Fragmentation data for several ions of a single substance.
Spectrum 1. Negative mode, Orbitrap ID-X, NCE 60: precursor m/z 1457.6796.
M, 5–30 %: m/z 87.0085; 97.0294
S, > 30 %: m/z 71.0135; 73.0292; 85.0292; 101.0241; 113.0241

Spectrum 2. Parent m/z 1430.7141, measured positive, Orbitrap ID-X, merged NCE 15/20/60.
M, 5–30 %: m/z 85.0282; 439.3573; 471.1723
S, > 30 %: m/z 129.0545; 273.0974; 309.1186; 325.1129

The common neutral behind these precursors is 1412.6814 from 1457.6796 as [M+HCOO]-, 1412.6803 from 1430.7141 as [M+NH4]+.
Formula	C66H108O32
Fragments	from the [M+NH4]+ precursor, 471.1723 C18H31O14+, 325.1129 C12H21O10+, 309.1186 C12H21O9+, 273.0974 C12H17O7+, 129.0545 C6H9O3+
Class	Prenol lipids / Terpene glycosides
Smiles	CC1OC(OC2C(CO)OC(OCC3OC(OC(=O)C45CCC(C)(C)CC4C4=CCC6C7(C)CCC(OC8OC(CO)C(O)C(OC9OC(CO)C(O)C(O)C9O)C8O)C(C)(C)C7CCC6(C)C4(C)CC5)C(O)C(O)C3O)C(O)C2O)C(O)C(O)C1OC1OC(CO)C(O)C(O)C1O
